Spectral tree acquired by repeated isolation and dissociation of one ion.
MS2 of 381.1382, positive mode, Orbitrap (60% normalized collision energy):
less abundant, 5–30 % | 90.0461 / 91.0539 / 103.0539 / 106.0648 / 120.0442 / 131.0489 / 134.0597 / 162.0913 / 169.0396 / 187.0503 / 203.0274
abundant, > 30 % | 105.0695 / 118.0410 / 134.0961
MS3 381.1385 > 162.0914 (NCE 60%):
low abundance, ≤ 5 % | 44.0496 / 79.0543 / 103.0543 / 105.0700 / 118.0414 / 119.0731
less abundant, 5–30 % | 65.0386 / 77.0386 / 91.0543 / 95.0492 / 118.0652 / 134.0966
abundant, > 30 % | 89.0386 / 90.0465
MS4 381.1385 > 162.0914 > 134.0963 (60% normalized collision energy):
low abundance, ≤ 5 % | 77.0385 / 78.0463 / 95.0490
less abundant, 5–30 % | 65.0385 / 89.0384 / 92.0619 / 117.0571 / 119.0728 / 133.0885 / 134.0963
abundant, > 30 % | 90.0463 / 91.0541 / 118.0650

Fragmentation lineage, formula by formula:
C20H21N4O2S+ -(C10H9N3OS)-> C10H12NO+ -(CO)-> C9H12N+
{"adduct": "[M+H]+", "formula": "C20H20N4O2S", "smiles": "CN(C)C(=O)c1ccc(CNC(=O)c2ncsc2Nc2ccccc2)cc1"}
